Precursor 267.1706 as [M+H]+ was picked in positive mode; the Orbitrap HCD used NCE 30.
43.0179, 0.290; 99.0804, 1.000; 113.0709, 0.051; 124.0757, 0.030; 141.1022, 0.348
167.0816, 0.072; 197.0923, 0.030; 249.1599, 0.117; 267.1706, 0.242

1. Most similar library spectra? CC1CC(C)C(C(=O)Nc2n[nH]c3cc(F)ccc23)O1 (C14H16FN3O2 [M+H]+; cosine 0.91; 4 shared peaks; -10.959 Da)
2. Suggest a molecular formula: C14H22N2O3
3. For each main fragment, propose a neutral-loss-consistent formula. 249.1599 C14H21N2O2+, 197.0923 C9H13N2O3+, 167.0816 C8H11N2O2+, 141.1022 C7H13N2O+, 113.0709 C5H9N2O+, 99.0804 C6H11O+, 43.0179 C2H3O+
4. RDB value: 5
5. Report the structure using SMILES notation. CC1CC(C)C(C(=O)N2CCC3(CNC(=O)C3)C2)O1
